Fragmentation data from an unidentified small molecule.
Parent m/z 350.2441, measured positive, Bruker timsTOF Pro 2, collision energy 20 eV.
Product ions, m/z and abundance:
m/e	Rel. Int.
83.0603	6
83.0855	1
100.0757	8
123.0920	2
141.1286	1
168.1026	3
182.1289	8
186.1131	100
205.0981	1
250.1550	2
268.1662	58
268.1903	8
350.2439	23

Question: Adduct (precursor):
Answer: [M+H]+
Question: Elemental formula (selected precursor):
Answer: C19H32N3O3+
Question: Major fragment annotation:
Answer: 268.1903 C15H26NO3+, 268.1662 C13H22N3O3+, 186.1131 C9H16NO3+, 182.1289 C9H16N3O+, 100.0757 C5H10NO+, 83.0603 C4H7N2+
Question: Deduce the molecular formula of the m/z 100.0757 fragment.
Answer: C5H10NO+
Question: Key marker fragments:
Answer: 100.0757 = methylene-morpholinium
Question: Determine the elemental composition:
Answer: C19H31N3O3
Question: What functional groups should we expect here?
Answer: amide; morpholine; pyrazole
Question: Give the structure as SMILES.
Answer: c1(C2(C)CN(C(=O)C(CC)OC3CCCCC3)CCO2)cnn(C)c1
